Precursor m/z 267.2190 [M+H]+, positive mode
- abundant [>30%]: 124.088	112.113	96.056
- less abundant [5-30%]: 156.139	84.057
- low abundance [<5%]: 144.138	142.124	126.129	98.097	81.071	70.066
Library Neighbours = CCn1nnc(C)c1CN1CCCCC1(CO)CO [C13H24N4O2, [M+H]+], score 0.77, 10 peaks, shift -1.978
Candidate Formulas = C11H27FN4O2 (-0.3 ppm), C14H26N4O (+4.0 ppm), C7H23FN10 (+9.8 ppm)
Formula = C14H26N4O
Fragments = 124.088 C6H10N3+, 112.113 C7H14N+, 96.056 C4H6N3+
Smiles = CCn1nnc(C)c1CN1C(C)CCCC1CCO
Instrument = Bruker timsTOF Pro 2
Collision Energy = 40 eV
